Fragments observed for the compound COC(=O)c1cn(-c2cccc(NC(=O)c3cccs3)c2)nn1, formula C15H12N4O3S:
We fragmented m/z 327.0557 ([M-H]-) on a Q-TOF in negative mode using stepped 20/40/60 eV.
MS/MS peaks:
82.996   26% <C4H3S->
145.042   7%
156.033   7% <C9H4N2O->
172.028   6% <C9H4N2O2->
183.020   9% <C10H3N2O2->
200.023   6%
215.046   73%
240.037   7%
267.024   17%
284.027   7%
299.049   5%
327.056   100% <C15H11N4O3S->
